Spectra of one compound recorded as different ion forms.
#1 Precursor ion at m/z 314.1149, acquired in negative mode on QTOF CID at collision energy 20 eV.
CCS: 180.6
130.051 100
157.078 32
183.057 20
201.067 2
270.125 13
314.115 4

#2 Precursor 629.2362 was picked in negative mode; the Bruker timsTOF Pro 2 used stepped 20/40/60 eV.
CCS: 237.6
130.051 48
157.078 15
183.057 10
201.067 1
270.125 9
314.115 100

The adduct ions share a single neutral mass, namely 315.1222 from 314.1149 as [M-H]-, 315.1217 from 629.2362 as [2M-H]-.
From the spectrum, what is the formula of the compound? C16H17N3O4
Assign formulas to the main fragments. from the [2M-H]- precursor, 314.115 C16H16N3O4-, 270.125 C15H16N3O2-, 183.057 C11H7N2O-, 157.078 C10H9N2-, 130.051 C5H8NO3-
Putative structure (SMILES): O1CCN(C(=O)Cc2ccc(-n3cccn3)cc2)C(C(=O)O)C1
